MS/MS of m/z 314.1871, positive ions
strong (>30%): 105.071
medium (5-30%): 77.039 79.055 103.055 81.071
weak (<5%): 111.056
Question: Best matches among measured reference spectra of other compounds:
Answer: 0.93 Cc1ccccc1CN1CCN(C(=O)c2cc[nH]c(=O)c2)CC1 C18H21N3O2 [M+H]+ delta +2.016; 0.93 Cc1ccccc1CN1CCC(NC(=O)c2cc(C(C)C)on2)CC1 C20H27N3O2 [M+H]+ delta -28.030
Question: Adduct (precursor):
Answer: [M+H]+
Question: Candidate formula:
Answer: C18H23N3O2
Question: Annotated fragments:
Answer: 105.071 C8H9+; 79.055 C6H7+; 77.039 C6H5+
Question: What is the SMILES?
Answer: c1cccc2c1COCC2NC1CCC(c2nc(C)no2)CC1
Question: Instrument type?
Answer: Bruker timsTOF Pro 2
Question: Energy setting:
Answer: 60 eV
Question: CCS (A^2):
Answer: 182.7
